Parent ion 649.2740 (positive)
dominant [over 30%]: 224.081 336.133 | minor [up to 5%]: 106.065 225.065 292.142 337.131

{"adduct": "[2M+Na]+", "formula": "C17H19N3O3", "groups": "carboxylic acid, amide, benzene ring, pyrazole", "smiles": "Cc1ccccc1-n1cc(C(=O)NC(C)(C(=O)O)C2CC2)cn1", "instrument": "Bruker timsTOF Pro 2", "collision_energy": "stepped 20/40/60 eV", "ccs": "262.2"}
